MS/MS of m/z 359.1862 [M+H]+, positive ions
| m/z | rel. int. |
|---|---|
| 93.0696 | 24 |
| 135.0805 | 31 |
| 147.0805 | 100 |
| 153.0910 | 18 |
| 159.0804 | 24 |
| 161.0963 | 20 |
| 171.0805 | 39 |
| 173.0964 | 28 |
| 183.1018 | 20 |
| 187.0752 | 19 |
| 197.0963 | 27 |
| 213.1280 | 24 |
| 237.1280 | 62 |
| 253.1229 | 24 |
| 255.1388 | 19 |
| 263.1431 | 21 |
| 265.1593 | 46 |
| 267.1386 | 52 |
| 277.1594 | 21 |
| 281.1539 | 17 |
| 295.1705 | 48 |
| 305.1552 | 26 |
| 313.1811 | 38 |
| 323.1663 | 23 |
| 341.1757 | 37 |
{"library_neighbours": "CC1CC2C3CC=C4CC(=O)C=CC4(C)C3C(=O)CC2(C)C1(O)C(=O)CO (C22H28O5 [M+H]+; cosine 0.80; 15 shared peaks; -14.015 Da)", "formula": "C21H26O5", "rdbe": "9", "smiles": "C1CC(O)(C(=O)CO)C2(C)CC(=O)C3C(CCC4=CC(=O)C=CC43C)C12", "name": "prednisone", "instrument": "Orbitrap ID-X", "collision_energy": "NCE 20"}
